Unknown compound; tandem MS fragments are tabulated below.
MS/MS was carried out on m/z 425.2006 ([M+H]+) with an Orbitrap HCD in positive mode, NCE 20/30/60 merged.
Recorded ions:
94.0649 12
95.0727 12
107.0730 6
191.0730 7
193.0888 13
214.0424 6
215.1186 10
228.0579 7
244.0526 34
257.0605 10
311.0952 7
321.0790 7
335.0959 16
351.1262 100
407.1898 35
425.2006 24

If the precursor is [M+H]+, then M = 425.2006 - 1.0073 = 424.1933 Da.
With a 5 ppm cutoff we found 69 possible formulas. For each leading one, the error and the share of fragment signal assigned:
C15H32N6O4S2 +1.6 ppm, 71%
C11H28F3N8O4P +2.4 ppm, 73%
C20H26F2N4O4 +2.6 ppm, 88%
C25H29ClN2O2 +3.7 ppm, 92%
Consensus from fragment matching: C25H29ClN2O2 (+3.7 ppm error, RDBE 12).
Breaking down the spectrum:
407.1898 C25H28ClN2O+, loss of water (H2O)
351.1262 C21H20ClN2O+, loss of C4H10O
335.0959 C20H16ClN2O+, loss of C5H14O
321.0790 C19H14ClN2O+, loss of C6H16O
244.0526 C14H11ClNO+, loss of C11H19NO
228.0579 C14H11ClN+, loss of C11H19NO2
215.1186 C13H15N2O+, loss of C12H15ClO
The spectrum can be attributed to Cav 2.2 blocker 1, C25H29ClN2O2, COc1ccccc1-n1nc(C2CC(C)(C)OC(C)(C)C2)cc1-c1ccc(Cl)cc1.
